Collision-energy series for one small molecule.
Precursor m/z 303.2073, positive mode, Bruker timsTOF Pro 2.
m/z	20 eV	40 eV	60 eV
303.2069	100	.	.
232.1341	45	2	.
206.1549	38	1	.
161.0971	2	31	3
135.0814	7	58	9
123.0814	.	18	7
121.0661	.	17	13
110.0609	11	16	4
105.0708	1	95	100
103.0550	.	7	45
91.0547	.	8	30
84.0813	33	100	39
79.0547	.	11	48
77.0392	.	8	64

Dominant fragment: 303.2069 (C18H27N2O2+) at low energy, 105.0708 (C8H9+) at high energy.
1. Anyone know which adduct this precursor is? [M+H]+
2. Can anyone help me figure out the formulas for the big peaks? 232.1341 C14H18NO2+, 206.1549 C13H20NO+, 161.0971 C11H13O+, 135.0814 C9H11O+, 123.0814 C8H11O+, 121.0661 C8H9O+, 110.0609 C6H8NO+, 105.0708 C8H9+
3. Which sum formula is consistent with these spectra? C18H26N2O2
4. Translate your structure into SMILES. N(CC1CC1)C(=O)N1CCC(Oc2cc(C)ccc2C)CC1
